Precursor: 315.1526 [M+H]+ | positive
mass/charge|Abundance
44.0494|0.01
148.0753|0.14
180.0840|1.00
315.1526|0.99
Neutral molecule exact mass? 314.1453
Which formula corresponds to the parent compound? C18H22N2OS
Give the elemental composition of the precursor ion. C18H23N2OS+
Anyone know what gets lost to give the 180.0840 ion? C8H9NO
SMILES: Cc1ccccc1NC(=O)CN1CCC(c2cccs2)CC1
Instrument: Orbitrap ID-X
Which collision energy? NCE 20%
